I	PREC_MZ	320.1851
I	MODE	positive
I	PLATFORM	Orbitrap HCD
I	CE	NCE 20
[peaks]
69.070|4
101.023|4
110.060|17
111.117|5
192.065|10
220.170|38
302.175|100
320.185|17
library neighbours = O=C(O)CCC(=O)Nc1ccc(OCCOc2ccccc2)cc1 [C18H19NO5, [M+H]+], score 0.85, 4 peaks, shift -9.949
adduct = [M+H]+
candidate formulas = C18H25NO4 (-1.7 ppm), C19H26FNS (+2.6 ppm), C11H22FN7O3 (+3.2 ppm); 10 CHNOPSFCl formulas within 5 ppm
formula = C18H25NO4
fragments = 302.175 C18H24NO3+; 220.170 C14H22NO+; 192.065 C10H10NO3+; 111.117 C8H15+; 110.060 C6H8NO+; 101.023 C4H5O3+; 69.070 C5H9+
neutral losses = H2O (water) to 302.175
groups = carboxylic acid; amide; benzene ring
smiles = O=C(O)CCC(=O)Nc1ccc(OCCC2CCCCC2)cc1
